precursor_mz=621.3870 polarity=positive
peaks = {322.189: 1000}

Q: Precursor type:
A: [2M+Na]+
Q: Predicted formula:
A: C18H25N3O
Q: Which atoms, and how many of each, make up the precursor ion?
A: C36H50N6NaO2+
Q: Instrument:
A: Bruker timsTOF Pro 2
Q: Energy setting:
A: 60 eV
Q: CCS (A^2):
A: 241.9
